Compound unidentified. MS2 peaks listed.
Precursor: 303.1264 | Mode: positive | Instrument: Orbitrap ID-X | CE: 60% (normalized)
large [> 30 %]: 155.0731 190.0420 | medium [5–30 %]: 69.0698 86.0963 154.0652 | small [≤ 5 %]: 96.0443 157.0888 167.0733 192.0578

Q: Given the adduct [M+H]+, what is the neutral mass? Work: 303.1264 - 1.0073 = 302.1191 Da.
Formula: C17H19ClN2O, +1.8 ppm, RDBE 9 (one of 21 candidates at 5 ppm).
Going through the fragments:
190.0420 C11H9ClN+, loss of C6H11NO
155.0731 C11H9N+, loss of C6H11ClNO
154.0652 C11H8N+, loss of C6H12ClNO
86.0963 C5H12N+, loss of C12H8ClNO
69.0698 C5H9+, loss of C12H11ClN2O
Substructure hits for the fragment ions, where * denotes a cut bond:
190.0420 *Cc1cccn1-c1ccc(Cl)cc1
155.0731 *Cc1cccn1-c1ccc(*)cc1
154.0652 *Cc1cccn1-c1ccc(*)cc1
86.0963 *NC1CCCC1
Pretty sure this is O=C(Cc1cccn1-c1ccc(Cl)cc1)NC1CCCC1 - formula checks out as C17H19ClN2O.
